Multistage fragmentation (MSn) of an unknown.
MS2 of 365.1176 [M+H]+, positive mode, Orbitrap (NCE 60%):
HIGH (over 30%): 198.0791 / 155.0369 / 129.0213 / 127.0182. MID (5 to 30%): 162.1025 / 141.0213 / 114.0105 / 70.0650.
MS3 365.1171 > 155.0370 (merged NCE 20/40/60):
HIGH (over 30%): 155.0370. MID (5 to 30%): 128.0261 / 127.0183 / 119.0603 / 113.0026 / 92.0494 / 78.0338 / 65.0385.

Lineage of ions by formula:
C17H19ClFN4O2+ -(C10H11FN2O2)-> C7H8ClN2+
{"formula": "C17H18ClFN4O2", "smiles": "COc1ccc(NC(=O)N2CCN(c3ccncc3Cl)CC2)cc1F"}
